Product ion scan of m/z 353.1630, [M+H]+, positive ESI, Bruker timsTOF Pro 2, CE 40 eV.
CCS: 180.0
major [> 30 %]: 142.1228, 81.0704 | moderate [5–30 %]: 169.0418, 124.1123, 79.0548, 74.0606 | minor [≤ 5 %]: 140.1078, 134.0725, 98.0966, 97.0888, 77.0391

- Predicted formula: C18H25ClN2O3
- Any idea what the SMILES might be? COc1ccc(CCNC(=O)N2CCOC3(CCCC3)C2)c(Cl)c1
